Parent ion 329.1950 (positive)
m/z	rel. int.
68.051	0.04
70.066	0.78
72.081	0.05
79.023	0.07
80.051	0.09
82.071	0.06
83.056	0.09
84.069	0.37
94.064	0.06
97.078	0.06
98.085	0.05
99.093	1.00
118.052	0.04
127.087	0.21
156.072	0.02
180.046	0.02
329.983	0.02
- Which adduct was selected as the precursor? [M+Na]+
- Which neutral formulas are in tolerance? C16H26N4O2 (+0.7 ppm), C13H27FN4O3 (-3.1 ppm), C14H25F3N4 (+8.6 ppm), C16H31FO2S (+9.5 ppm); 12 CHNOPSFCl formulas within 10 ppm
- Based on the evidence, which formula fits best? C16H26N4O2
- Formula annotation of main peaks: 127.087 C6H11N2O+, 99.093 C5H11N2+, 97.078 C5H9N2+, 94.064 C4H9NNa+, 84.069 C4H8N2+, 83.056 C2H8N2Na+, 80.051 C5H6N+, 70.066 C4H8N+
- Propose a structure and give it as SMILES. CC1(CNC(=O)N2CCN(Cc3ccon3)CC2)CCCC1
- Instrument: Bruker timsTOF Pro 2
- Which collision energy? 60 eV
- CCS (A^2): 177.8
